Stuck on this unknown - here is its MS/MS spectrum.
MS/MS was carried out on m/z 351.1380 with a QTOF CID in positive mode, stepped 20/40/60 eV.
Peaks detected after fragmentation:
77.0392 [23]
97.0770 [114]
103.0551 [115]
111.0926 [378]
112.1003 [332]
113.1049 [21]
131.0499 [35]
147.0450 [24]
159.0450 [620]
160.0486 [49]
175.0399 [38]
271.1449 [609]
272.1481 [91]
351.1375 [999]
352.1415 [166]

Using [M+H]+, the arithmetic 351.1380 - 1.0073 gives 350.1307 Da for M.
Filtering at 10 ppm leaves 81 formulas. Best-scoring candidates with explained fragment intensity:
C16H20FN4O2P -0.2 ppm, 91%
C15H16F2N6O2 +1.3 ppm, 93%
C10H19F5N6S -1.4 ppm, 88%
C17H22N2O4S +2.0 ppm, 93%
C15H24F2N2OS2 +2.6 ppm, 91%
Although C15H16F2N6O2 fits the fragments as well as C17H22N2O4S does, the formula is C17H22N2O4S (+2.0 ppm, RDBE 8).
Annotated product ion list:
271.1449 C16H19N2O2+, loss of CH4O2S
159.0450 C10H7O2+, loss of C7H16N2O2S
131.0499 C9H7O+, loss of C8H16N2O3S
112.1003 C6H12N2+, loss of C11H11O4S
111.0926 C6H11N2+, loss of C11H12O4S
103.0551 C8H7+, loss of C9H16N2O4S
97.0770 C5H9N2+, loss of C12H14O4S
Putative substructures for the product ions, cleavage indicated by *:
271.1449 *Cc1c(C(=O)N2CC(C)NC(C)C2)oc2ccccc12
159.0450 *Cc1c(C(*)=O)oc2ccccc12
131.0499 *Cc1c(*)oc2ccccc12
112.1003 *N1CC(C)NC(C)C1
It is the C17H22N2O4S compound drawn as CC1CN(C(=O)c2oc3ccccc3c2CS(C)(=O)=O)CC(C)N1.
Closely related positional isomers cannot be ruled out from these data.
